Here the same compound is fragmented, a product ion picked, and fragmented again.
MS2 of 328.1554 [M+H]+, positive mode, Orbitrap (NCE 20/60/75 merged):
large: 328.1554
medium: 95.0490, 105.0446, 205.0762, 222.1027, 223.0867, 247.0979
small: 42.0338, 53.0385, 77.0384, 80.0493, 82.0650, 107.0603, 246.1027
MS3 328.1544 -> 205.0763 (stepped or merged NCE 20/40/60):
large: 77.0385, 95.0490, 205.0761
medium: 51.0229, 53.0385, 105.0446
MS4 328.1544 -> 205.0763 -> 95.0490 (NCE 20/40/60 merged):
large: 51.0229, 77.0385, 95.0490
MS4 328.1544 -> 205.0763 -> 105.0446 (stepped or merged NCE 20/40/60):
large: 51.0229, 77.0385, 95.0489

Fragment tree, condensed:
C20H18N5+ -(C6H9N3)-> C14H9N2+ -(C8H4)-> C6H5N2+
What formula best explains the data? C20H17N5. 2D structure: c1(-c2ccccc2)nc(Nc2nc(C)cc(C)n2)nc2ccccc12. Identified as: N-(4,6-dimethylpyrimidin-2-yl)-4-phenylquinazolin-2-amine.
